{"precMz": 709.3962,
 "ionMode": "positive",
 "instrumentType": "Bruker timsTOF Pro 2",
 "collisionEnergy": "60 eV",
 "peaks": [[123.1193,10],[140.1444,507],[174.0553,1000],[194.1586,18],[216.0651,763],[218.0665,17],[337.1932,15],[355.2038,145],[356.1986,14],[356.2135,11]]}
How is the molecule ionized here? [2M+H]+
Give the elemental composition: C21H26N2O3
Name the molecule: 2-[3-(decahydroquinolin-1-yl)-3-oxopropyl]-5-methyl-2,3-dihydro-1H-isoindole-1,3-dione
What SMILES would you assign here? Cc1ccc2c(c1)C(=O)N(CCC(=O)N1CCCC3CCCCC31)C2=O
